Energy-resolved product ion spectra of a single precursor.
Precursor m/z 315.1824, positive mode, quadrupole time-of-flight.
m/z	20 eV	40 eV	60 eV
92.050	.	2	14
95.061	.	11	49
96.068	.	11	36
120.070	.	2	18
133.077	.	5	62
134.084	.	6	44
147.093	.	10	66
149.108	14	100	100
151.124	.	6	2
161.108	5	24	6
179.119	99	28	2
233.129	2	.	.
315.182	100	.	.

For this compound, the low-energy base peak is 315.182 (C17H23N4O2+) and the high-energy base peak is 149.108 (C9H13N2+).
Q: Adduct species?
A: [M+H]+
Q: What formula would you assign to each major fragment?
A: 179.119 C10H15N2O+; 161.108 C10H13N2+; 149.108 C9H13N2+; 147.093 C9H11N2+; 134.084 C8H10N2+; 133.077 C8H9N2+; 120.070 C7H8N2+; 96.068 C5H8N2+
Q: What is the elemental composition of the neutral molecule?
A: C17H22N4O2
Q: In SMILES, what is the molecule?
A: Cc1cccc(C(=O)NC(c2nccn2C)C2CCOCC2)n1
